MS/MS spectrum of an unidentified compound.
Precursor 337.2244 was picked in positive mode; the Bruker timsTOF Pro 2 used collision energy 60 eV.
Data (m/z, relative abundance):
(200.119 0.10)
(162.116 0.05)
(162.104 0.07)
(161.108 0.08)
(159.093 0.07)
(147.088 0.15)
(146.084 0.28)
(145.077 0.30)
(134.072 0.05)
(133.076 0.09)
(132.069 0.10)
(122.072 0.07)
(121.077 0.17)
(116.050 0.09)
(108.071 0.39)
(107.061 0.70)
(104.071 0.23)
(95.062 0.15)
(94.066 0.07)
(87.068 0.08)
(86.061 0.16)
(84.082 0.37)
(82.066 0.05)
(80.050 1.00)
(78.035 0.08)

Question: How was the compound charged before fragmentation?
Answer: [M+H]+
Question: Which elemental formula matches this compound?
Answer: C17H28N4O3
Question: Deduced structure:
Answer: CN(C)C(=O)COCC1CN(Cc2ccnc(N)c2)CC(C)(C)O1
Question: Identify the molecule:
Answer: 2-({4-[(2-aminopyridin-4-yl)methyl]-6,6-dimethylmorpholin-2-yl}methoxy)-N,N-dimethylacetamide
